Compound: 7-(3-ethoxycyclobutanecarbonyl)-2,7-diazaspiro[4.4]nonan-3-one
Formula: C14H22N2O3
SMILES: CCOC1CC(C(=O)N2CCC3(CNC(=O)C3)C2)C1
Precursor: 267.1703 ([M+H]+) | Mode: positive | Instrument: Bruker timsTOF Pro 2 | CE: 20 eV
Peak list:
m/z	rel. int. (%)	annotation
99.045	2	C5H7O2+
113.072	6	C5H9N2O+
124.076	2	C7H10NO+
141.103	5	C7H13N2O+
167.082	12	C8H11N2O2+
221.129	100	C12H17N2O2+
267.171	43	C14H23N2O3+
